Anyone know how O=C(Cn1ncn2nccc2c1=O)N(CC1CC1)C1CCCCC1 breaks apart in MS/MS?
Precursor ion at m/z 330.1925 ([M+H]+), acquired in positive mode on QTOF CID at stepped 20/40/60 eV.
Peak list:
mz,intensity,formula
149.047,100,C6H5N4O+
177.041,44,C7H5N4O2+
95.025,38,
276.146,19,C13H18N5O2+
248.114,16,C11H14N5O2+
330.193,16,C17H24N5O2+
154.160,7,C10H20N+
Collision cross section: 178.7
